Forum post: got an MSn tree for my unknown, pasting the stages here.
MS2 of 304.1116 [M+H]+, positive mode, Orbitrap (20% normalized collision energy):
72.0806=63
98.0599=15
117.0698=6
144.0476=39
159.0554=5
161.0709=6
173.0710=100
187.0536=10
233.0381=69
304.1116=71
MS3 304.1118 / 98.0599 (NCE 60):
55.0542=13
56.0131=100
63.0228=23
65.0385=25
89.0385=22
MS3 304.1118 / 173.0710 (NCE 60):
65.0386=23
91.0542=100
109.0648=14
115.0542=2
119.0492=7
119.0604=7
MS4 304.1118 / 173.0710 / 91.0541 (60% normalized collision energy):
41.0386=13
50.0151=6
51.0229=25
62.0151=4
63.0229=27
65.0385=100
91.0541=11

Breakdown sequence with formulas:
C15H18N3O2S+, minus C10H10N2OS gives C5H8NO+
formula	C15H17N3O2S
smiles	Cc1cccc(-c2nnc(SCC(=O)N3CCCC3)o2)c1
